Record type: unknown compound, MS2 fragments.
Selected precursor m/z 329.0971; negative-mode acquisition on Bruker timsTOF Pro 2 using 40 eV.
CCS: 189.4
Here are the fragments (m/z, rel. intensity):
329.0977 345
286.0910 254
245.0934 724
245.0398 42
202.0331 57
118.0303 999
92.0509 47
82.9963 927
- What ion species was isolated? [M-H]-
- Formula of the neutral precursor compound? C17H18N2O3S
- SMILES: c1(NC(=O)c2ccsc2)ccc(C(=O)NC2CCOCC2)cc1
